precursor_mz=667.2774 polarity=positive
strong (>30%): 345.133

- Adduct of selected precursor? [2M+Na]+
- What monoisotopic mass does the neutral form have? 322.1430
- What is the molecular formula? C18H18N4O2
- Instrument: Bruker timsTOF Pro 2
- Collision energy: 20 eV
- CCS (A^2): 244.1
